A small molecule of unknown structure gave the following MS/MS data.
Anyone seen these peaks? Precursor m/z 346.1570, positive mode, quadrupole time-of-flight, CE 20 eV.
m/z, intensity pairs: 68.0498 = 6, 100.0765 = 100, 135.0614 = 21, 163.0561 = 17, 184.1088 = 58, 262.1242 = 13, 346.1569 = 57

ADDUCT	[M+H]+
FORMULA	C18H20FN3O3
SMILES	COC1CC(c2nc(C)no2)N(C(=O)CC=Cc2ccccc2F)C1
